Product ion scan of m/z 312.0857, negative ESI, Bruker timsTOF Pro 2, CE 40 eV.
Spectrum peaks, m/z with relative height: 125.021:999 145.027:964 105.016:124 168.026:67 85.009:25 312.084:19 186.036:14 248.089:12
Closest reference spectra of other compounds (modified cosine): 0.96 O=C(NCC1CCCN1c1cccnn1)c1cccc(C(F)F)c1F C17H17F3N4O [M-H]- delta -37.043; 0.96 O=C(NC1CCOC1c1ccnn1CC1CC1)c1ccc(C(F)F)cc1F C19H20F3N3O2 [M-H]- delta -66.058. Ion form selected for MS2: [M-H]-. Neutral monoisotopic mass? 313.0926. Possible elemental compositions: C15H14F3NO3 (+1.3 ppm), C13H11N7O3 (+2.0 ppm), C10H15ClF3N5O (+4.0 ppm), C8H11F4N7O2 (+6.2 ppm), C11H10F3N7O (+9.8 ppm); 52 CHNOPSFCl formulas within 10 ppm. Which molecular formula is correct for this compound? C15H14F3NO3. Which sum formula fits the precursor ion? C15H13F3NO3-. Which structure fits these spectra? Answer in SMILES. O=C(O)C1CC2CCC1N2C(=O)c1ccc(C(F)F)cc1F.
